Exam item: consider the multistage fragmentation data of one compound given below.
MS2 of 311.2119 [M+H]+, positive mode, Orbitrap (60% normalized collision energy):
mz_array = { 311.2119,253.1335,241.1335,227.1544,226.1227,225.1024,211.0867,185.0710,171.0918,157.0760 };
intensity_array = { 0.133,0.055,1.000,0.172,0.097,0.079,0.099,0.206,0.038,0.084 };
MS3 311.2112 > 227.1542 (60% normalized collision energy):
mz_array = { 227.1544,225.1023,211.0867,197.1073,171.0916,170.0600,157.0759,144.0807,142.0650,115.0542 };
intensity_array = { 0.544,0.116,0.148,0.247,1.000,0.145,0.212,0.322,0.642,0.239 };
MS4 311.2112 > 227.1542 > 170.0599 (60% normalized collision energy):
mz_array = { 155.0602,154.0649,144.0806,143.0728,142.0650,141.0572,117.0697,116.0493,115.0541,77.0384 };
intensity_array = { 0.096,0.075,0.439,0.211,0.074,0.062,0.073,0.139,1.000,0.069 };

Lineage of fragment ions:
C20H27N2O+ -(C5H8O)-> C15H19N2+
Proposed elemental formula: C20H26N2O. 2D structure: CCCCCNc1c2c(nc3ccccc13)CC(C)(C)CC2=O. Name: 3,3-dimethyl-9-(pentylamino)-3,4-dihydro-1(2H)-acridinone.
